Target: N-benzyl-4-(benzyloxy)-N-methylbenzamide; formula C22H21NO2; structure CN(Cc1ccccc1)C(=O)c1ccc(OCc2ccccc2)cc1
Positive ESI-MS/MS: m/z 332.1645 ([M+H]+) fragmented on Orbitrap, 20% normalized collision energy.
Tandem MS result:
(91.0540 : 32) <C7H7+> / (156.1017 : 3) /
(211.0752 : 33) <C14H11O2+> / (224.1069 : 3) <C15H14NO+> /
(332.1639 : 100) <C22H22NO2+>
